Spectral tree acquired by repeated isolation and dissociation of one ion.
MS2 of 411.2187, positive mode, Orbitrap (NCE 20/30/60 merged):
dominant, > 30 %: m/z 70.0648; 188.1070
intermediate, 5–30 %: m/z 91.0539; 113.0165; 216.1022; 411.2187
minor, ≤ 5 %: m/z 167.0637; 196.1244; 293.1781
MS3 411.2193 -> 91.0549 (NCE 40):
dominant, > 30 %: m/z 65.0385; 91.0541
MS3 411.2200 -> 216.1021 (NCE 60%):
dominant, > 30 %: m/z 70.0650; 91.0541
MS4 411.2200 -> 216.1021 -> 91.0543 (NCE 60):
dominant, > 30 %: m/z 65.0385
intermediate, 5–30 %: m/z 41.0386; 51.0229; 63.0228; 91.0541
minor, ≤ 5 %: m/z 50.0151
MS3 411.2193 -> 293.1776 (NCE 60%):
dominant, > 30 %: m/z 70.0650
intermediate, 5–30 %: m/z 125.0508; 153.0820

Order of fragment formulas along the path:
C23H28FN4O2+ -(C10H14FN3)-> C13H14NO2+ -(C6H7NO2)-> C7H7+
C23H28FN4O2+ -(C8H6O)-> C15H22FN4O+
- Which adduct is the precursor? [M+H]+
- Formula: C23H27FN4O2
- Please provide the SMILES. O=C(C1CCCN1C(=O)Cc1ccccc1)N1CCCN(c2ncccc2F)CC1
